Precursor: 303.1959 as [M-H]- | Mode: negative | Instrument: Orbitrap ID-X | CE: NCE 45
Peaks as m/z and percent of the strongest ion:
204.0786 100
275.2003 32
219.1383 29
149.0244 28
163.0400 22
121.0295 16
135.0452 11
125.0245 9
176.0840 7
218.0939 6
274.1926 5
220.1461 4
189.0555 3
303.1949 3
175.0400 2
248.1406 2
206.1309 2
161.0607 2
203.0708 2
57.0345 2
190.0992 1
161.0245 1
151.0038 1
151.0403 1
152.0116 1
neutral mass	304.2038
precursor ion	C19H27O3-
fragments	275.2003 C18H27O2-, 219.1383 C14H19O2-, 204.0786 C12H12O3-, 176.0840 C11H12O2-, 163.0400 C9H7O3-, 149.0244 C8H5O3-, 135.0452 C8H7O2-, 121.0295 C7H5O2-
neutral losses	CO (carbon monoxide) to 275.2003
formula	C19H28O3
rdbe	6
class	Lipids and lipid-like molecules > Prenol lipids > Quinone and hydroquinone lipids
np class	Polyketides / Aromatic polyketides
groups	aldehyde, phenol, benzene ring, prenyl
smiles	C(CC)CCCCc1c(O)cc(CC=C(C)C)c(O)c1C=O
name	Flavoglaucin
main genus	Aspergillus
